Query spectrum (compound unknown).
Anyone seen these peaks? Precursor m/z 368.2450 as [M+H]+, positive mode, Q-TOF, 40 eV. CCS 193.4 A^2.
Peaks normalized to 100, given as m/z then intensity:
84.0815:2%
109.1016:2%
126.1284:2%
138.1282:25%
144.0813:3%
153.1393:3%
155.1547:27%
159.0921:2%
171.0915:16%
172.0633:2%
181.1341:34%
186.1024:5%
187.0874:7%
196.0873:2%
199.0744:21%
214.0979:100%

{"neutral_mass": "367.2372", "precursor_ion": "C21H30N5O+", "fragments": "214.0979 C12H12N3O+, 181.1341 C10H17N2O+, 155.1547 C9H19N2+", "formula": "C21H29N5O", "rdbe": "10", "groups": "secondary amine, urea, benzene ring, piperidine, pyrrolidine, pyrazole", "smiles": "N(C(=O)N1CCC(C2CCNC2)CC1)c1cnn(-c2ccc(C)cc2C)c1"}
